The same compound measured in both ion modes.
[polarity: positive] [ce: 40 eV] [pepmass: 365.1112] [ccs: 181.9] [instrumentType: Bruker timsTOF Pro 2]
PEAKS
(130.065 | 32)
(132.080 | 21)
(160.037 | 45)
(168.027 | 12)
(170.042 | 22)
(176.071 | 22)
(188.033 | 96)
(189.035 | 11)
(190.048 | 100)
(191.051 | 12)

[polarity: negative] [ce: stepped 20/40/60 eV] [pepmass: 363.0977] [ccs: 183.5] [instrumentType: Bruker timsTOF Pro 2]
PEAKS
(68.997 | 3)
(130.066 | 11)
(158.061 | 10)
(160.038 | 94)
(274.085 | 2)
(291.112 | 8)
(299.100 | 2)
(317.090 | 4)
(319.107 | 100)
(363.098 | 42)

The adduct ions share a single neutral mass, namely 364.1039 from 365.1112 as [M+H]+; 364.1050 from 363.0977 as [M-H]-.
{"formula": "C18H15F3N2O3", "fragments": "from the [M+H]+ precursor, 190.048 C8H7F3NO+; 188.033 C8H5F3NO+; 176.071 C10H10NO2+; 160.037 C7H5F3N+; 130.065 C9H8N+", "smiles": "Cc1nc(C(F)(F)F)ccc1C(=O)N1Cc2ccccc2CC1C(=O)O"}
